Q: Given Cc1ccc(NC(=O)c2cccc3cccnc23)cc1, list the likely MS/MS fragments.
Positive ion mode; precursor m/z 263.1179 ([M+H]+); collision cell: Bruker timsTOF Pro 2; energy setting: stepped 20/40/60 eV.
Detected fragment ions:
75.0230 3
77.0387 6
91.0544 4
101.0389 15
102.0368 4
128.0500 60
156.0451 100
245.1079 13
263.1185 6
Collision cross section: 161.0
